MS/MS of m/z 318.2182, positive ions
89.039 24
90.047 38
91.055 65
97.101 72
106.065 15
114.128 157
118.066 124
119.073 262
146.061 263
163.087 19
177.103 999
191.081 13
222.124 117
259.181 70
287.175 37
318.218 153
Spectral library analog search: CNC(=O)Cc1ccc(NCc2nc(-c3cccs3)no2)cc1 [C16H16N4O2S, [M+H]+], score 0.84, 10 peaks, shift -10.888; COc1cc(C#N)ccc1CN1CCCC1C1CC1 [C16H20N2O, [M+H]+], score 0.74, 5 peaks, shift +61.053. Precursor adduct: [M+H]+. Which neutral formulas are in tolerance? C11H27N9S (-0.3 ppm), C18H27N3O2 (+1.9 ppm), C17H32ClNO2 (-3.9 ppm), C13H28ClN7 (+4.6 ppm), C11H24FN9O (+6.7 ppm); 12 CHNOPSFCl formulas within 10 ppm. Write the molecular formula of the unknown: C18H27N3O2. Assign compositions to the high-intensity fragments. 259.181 C16H23N2O+, 222.124 C11H16N3O2+, 177.103 C10H13N2O+, 146.061 C9H8NO+, 119.073 C8H9N+, 118.066 C8H8N+, 114.128 C7H16N+, 97.101 C7H13+. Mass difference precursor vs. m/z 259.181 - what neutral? C2H5NO. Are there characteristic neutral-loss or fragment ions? 91.055 = benzyl/tropylium. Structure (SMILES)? CNC(=O)Cc1ccc(NCC(=O)NC2CCCCC2C)cc1. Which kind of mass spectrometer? Bruker timsTOF Pro 2. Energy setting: stepped 20/40/60 eV. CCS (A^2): 192.1.
